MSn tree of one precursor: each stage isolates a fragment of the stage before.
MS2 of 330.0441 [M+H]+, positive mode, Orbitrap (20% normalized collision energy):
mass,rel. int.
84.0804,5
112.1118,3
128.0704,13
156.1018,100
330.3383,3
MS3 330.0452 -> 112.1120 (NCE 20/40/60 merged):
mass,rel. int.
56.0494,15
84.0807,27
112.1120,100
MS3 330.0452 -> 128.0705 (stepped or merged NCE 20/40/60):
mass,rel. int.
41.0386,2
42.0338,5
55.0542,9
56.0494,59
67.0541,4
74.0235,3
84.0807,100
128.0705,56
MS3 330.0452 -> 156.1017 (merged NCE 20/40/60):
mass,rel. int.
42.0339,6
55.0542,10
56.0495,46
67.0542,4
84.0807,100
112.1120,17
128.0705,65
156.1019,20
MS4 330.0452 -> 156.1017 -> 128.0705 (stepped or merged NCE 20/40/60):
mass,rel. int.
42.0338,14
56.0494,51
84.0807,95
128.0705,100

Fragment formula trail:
C12H17BrN3O3+ -(C5H3BrN2O3)-> C7H14N+
C12H17BrN3O3+ -(C6H7BrN2O)-> C6H10NO2+
C12H17BrN3O3+ -(C4H3BrN2O)-> C8H14NO2+ -(C2H4)-> C6H10NO2+
Elemental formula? C12H16BrN3O3
Structure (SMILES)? O(c1ncc(Br)cn1)C1CCCN(C(=O)OCC)C1
